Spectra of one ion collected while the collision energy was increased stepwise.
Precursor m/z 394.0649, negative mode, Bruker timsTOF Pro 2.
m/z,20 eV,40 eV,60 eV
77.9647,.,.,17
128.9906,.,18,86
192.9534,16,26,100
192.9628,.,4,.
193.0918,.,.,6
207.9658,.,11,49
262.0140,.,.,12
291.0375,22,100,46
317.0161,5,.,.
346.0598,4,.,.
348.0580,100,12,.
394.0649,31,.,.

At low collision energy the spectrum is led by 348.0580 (C13H16ClFN3O3S-); at high energy, 192.9534 (C6H3ClFO2S-) takes over.
{"adduct": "[M+HCOO]-", "fragments": "348.0580 C13H16ClFN3O3S-, 291.0375 C11H13ClFN2O2S-, 207.9658 C6H4ClFNO2S-, 192.9534 C6H3ClFO2S-, 128.9906 C6H3ClF-, 77.9647 NO2S-", "formula": "C13H17ClFN3O3S", "smiles": "CNC(=O)NC1CCCN(S(=O)(=O)c2ccc(F)c(Cl)c2)C1"}
